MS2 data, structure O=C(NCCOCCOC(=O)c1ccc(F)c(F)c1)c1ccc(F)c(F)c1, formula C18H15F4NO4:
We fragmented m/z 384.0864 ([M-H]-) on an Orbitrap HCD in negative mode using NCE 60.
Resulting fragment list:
m/z | intensità
---: | ---:
93.014 | 7
113.020 | 100
150.012 | 2
157.009 | 7
